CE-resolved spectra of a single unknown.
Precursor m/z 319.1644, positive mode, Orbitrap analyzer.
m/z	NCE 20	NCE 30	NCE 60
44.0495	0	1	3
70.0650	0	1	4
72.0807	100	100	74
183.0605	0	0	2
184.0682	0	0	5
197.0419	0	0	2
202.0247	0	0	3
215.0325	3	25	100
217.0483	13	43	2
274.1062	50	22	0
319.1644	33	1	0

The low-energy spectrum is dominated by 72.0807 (C4H10N+), the high-energy spectrum by 215.0325 (C13H8FS+).
adduct	[M+H]+
fragments	274.1062 C16H17FNS+, 217.0483 C13H10FS+, 215.0325 C13H8FS+, 72.0807 C4H10N+
formula	C18H23FN2S
smiles	CN(C)CCN(C)Cc1ccccc1Sc1ccccc1F
name	N~1~-{2-[(2-fluorophenyl)sulfanyl]benzyl}-N~1~,N~2~,N~2~-trimethyl-1,2-ethanediamine
